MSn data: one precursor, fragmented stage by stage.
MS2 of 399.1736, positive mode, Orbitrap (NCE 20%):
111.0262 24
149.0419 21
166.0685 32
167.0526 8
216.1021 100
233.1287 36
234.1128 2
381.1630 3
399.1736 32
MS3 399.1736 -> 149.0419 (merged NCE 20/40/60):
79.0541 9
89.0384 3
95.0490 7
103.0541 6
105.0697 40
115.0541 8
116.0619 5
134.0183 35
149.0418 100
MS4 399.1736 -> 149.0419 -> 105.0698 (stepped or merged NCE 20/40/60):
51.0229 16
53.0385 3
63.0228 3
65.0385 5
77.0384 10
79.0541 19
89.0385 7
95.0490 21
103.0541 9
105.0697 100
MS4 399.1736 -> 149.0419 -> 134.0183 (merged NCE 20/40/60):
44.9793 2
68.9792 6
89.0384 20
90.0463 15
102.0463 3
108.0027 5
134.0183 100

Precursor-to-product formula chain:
C22H27N2O3S+ -(C13H18N2O3)-> C9H9S+ -(CS)-> C8H9+
C22H27N2O3S+ -(C13H18N2O3)-> C9H9S+ -(CH3)-> C8H6S+
{"adduct": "[M+H]+", "formula": "C22H26N2O3S", "smiles": "c1(C(=O)NCC2(C)OCCc3sccc32)ccc(CN2CCCCC2=O)cc1", "name": "N-({4-methyl-4H,6H,7H-thieno[3,2-c]pyran-4-yl}methyl)-4-[(2-oxopiperidin-1-yl)methyl]benzamide"}
